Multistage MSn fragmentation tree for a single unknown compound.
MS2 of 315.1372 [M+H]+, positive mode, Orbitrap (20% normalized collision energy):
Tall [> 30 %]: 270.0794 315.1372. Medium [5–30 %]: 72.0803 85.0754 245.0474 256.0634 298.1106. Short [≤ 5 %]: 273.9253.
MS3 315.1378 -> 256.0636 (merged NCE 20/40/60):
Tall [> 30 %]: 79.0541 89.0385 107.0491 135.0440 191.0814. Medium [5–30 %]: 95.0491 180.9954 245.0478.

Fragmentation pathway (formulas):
C14H23N2O4S+ -(C3H9N)-> C11H14NO4S+
Q: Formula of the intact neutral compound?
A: C14H22N2O4S
Q: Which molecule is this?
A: ethyl 2-{3-[(4-aminobutan-2-yl)sulfamoyl]phenyl}acetate
Q: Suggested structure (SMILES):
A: CCOC(=O)Cc1cccc(S(=O)(=O)NC(C)CCN)c1
